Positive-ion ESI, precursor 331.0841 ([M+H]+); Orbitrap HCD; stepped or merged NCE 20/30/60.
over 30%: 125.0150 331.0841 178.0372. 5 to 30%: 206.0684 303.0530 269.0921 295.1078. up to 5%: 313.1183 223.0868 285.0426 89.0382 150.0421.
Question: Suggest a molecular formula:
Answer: C17H15ClN2O3
Question: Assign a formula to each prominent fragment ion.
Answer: 303.0530 C15H12ClN2O3+, 269.0921 C15H13N2O3+, 206.0684 C10H10N2O3+, 178.0372 C8H6N2O3+, 125.0150 C7H6Cl+
Question: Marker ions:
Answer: 125.0150 = chlorobenzyl
Question: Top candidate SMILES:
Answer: CCOC(=O)c1cn2cccc(OCc3ccc(Cl)cc3)c2n1
